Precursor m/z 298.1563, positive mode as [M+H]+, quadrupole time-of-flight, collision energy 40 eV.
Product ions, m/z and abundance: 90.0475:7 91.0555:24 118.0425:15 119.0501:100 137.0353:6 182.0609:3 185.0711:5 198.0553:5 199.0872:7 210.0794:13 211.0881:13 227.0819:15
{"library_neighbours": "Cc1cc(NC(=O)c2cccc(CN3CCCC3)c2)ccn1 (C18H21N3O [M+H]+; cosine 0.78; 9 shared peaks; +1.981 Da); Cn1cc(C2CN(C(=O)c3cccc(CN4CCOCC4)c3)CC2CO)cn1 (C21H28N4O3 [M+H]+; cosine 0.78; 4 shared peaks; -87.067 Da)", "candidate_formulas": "C10H19N9S (+2.1 ppm), C11H21F2N3O4 (-3.3 ppm), C17H19N3O2 (+4.4 ppm), C12H19F4N3O (+8.7 ppm); 22 CHNOPSFCl formulas within 10 ppm", "formula": "C17H19N3O2", "fragments": "227.0819 C13H11N2O2+, 211.0881 C13H11N2O+, 210.0794 C13H10N2O+, 119.0501 C8H7O+, 91.0555 C7H7+", "neutral_losses": "C4H9N (pyrrolidine) to 227.0819", "groups": "amide, tertiary amine, benzene ring, pyridine, pyrrolidine", "smiles": "c1cc(O)c(NC(=O)c2cccc(CN3CCCC3)c2)cn1", "name": "N-(4-hydroxypyridin-3-yl)-3-[(pyrrolidin-1-yl)methyl]benzamide"}
